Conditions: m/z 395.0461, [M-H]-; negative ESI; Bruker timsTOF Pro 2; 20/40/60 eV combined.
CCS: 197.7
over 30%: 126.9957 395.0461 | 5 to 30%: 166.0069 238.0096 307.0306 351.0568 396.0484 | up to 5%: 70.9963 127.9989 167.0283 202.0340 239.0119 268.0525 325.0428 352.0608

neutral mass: 396.0547
precursor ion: C17H16ClN2O5S-
fragments: 351.0568 C16H16ClN2O3S-; 238.0096 C11H9ClNOS-; 126.9957 C6H4ClO-
neutral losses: CO2 (carbon dioxide) to 351.0568
formula: C17H17ClN2O5S
rdbe: 10
groups: carboxylic acid, amide, benzene ring, morpholine, thiazole, aryl chloride
smiles: Cc1nc(COc2ccc(Cl)cc2)sc1C(=O)N1CCOC(C(=O)O)C1
name: 4-{2-[(4-chlorophenoxy)methyl]-4-methyl-1,3-thiazole-5-carbonyl}morpholine-2-carboxylic acid
